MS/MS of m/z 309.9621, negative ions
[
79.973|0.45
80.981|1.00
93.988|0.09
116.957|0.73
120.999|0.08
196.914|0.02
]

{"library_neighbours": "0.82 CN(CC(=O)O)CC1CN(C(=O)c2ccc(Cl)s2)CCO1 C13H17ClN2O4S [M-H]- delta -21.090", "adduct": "[M-H]-", "candidate_formulas": "C9H10ClNO5S2 (+1.6 ppm), C8H10NO6PS2 (+2.1 ppm), C12H7Cl2N3OS (+2.2 ppm); 60 CHNOPSFCl formulas within 10 ppm", "formula": "C9H10ClNO5S2", "precursor_ion": "C9H9ClNO5S2-", "fragments": "116.957 C4H2ClS-, 80.981 C4HS-, 79.973 C4S-", "smiles": "O=C(O)C1COCCN1S(=O)(=O)c1ccc(Cl)s1", "name": "4-[(5-chlorothiophen-2-yl)sulfonyl]morpholine-3-carboxylic acid", "instrument": "Bruker timsTOF Pro 2", "collision_energy": "60 eV", "ccs": "160.6"}
